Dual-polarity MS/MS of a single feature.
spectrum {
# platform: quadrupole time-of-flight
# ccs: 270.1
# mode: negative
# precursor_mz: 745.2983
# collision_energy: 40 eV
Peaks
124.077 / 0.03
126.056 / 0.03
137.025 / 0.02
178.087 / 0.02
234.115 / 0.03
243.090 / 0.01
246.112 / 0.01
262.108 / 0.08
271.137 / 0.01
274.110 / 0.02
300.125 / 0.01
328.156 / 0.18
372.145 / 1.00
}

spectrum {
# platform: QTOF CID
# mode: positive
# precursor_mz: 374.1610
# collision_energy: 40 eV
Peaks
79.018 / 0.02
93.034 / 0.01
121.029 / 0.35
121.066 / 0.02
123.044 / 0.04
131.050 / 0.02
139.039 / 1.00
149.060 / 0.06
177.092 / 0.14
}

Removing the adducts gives 373.1528 from 745.2983 as [2M-H]-, 373.1537 from 374.1610 as [M+H]+.
formula	C20H23NO6
fragments	from the [2M-H]- precursor, 372.145 C20H22NO6-, 328.156 C19H22NO4-, 234.115 C13H16NO3-, 126.056 C6H8NO2-
smiles	CCOc1cccc2c1OCC(C(=O)N(C)Cc1cc(C(=O)O)c(C)o1)C2
